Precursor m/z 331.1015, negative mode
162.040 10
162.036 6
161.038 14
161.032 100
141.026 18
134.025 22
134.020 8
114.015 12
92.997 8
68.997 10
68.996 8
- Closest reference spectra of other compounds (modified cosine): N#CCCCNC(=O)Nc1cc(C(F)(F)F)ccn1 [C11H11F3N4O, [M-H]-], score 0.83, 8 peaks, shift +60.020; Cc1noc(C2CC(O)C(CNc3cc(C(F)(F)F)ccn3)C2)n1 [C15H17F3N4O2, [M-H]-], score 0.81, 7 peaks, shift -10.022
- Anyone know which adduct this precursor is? [M+HCOO]-
- Elemental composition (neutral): C12H13F3N4O
- Peak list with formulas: 161.032 C6H4F3N2-, 141.026 C6H3F2N2-, 68.996 CF3-
- Double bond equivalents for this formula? 7
- Elucidated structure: O=C(NCC(C)(C)C#N)Nc1cc(C(F)(F)F)ccn1
- MS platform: Bruker timsTOF Pro 2
- CE: 60 eV
- CCS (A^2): 174.3
